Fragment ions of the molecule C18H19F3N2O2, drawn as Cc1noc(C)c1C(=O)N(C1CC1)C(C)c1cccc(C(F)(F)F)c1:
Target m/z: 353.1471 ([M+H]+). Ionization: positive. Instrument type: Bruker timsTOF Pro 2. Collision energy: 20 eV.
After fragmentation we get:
82.0293 0.06 (C4H4NO+) | 124.0400 1.00 (C6H6NO2+) | 125.0346 0.03 | 153.0520 0.03 | 173.0579 0.77 (C9H8F3+) | 181.0979 0.78 (C9H13N2O2+) | 353.1472 0.05 (C18H20F3N2O2+)
